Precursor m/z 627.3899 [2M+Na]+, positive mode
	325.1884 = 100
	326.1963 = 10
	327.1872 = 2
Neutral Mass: 302.1994
Formula: C18H26N2O2
Precursor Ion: C36H52N4NaO4+
Instrument: Bruker timsTOF Pro 2
Collision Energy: stepped 20/40/60 eV
